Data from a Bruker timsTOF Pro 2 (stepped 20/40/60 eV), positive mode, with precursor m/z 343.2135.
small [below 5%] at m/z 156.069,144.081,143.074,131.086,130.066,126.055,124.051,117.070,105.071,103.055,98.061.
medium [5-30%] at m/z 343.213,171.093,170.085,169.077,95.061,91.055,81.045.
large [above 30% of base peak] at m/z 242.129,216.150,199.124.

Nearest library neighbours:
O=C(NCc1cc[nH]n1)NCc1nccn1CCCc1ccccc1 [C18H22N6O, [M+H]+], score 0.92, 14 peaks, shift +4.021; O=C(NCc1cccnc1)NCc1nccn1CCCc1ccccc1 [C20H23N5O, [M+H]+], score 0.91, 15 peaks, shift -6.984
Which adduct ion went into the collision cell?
[M+H]+
Possible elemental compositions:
C19H26N4O2 (+1.9 ppm), C16H30N4O2S (-8.0 ppm), C15H22N10 (+9.7 ppm); 35 CHNOPSFCl formulas within 10 ppm
Deduce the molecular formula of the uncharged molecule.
C19H26N4O2
What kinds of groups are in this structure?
urea; benzene ring; imidazole
SMILES:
O=C(NCc1nccn1CCCc1ccccc1)NCC1CCCO1
